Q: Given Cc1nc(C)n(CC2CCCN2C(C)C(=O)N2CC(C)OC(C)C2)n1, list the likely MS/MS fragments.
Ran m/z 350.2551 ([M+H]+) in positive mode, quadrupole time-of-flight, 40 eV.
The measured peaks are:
#M/Z	Relative intensity
82.0654	2
110.0967	100
112.1132	2
126.0917	12
128.1077	7
138.0917	6
142.1232	10
207.1616	8
253.1916	9
